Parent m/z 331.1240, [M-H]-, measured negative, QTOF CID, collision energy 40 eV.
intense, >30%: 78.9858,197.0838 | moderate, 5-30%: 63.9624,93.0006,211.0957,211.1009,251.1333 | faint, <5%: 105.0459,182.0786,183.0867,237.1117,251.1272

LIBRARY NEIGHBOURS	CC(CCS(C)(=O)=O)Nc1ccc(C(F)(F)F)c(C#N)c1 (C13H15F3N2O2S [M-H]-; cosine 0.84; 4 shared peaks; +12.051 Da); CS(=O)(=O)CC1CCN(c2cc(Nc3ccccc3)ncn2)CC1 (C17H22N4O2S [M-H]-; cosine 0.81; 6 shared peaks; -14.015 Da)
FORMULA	C16H20N4O2S
FRAGMENTS	197.0838 C11H9N4-; 78.9858 CH3O2S-; 63.9624 O2S-
RDBE	9
SMILES	CS(=O)(=O)CC1CCN(c2cc(Nc3ccccc3)ncn2)C1
